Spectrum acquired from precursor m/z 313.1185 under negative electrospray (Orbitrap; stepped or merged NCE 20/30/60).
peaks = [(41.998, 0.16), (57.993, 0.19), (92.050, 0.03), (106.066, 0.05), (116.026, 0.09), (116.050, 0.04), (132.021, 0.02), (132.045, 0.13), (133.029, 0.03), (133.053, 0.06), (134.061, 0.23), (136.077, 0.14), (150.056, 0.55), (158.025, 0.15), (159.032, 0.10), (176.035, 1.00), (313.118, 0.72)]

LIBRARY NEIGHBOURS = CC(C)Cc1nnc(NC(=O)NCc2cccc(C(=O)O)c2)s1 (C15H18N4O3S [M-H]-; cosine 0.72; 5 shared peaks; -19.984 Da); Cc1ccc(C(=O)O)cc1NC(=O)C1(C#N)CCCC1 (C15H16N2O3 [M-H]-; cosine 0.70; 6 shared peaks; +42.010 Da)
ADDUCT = [M-H]-
NEUTRAL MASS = 314.1267
CANDIDATE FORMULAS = C17H18N2O4 (-2.8 ppm), C9H20ClFN6O3 (-3.7 ppm), C10H18N8O2S (-5.0 ppm); 24 CHNOPSFCl formulas within 5 ppm
FORMULA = C17H18N2O4
FRAGMENTS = 176.035 C9H6NO3-, 150.056 C8H8NO2-, 134.061 C8H8NO-
DIAGNOSTIC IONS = 41.998 = cyanate
CLASS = Benzene and substituted derivatives / Phenylacetamides
SMILES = O=C(NO)c1ccc(CC(=O)N(CCO)c2ccccc2)cc1
NAME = HPOB
